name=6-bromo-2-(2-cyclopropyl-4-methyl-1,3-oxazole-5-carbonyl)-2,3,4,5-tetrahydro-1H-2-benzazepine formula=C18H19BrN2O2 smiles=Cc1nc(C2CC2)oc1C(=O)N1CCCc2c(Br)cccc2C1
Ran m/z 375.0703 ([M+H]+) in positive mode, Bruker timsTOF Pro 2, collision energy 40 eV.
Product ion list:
Large [> 30 %]: m/z 182.9810 [C8H8Br+] 224.0072 [C10H11BrN+] 375.0711 [C18H20BrN2O2+]
Medium [5–30 %]: m/z 84.0447 [C4H6NO+] 94.0653 [C6H8N+] 116.0624 [C9H8+] 122.0606 [C7H8NO+] 124.0760 [C7H10NO+] 130.0787 [C10H10+] 150.0558 [C8H8NO2+]
Small [≤ 5 %]: m/z 128.0626 [C10H8+] 194.9801 [C9H8Br+] 208.9968 [C10H10Br+] 226.0225 [C10H13BrN+] 279.0487 347.0754 [C17H20BrN2O+]
CCS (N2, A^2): 181.8
